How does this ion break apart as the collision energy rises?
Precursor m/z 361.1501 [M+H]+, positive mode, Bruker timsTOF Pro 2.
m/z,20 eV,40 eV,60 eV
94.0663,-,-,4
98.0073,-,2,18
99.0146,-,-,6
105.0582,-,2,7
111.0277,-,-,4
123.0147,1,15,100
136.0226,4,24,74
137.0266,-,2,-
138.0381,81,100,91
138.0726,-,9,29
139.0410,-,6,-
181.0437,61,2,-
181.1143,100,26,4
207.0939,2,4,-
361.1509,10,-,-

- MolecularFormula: C18H21FN4OS
- Suggested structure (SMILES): c1(F)ccccc1N1CCN(C(=O)NC(c2nccs2)C2CC2)CC1
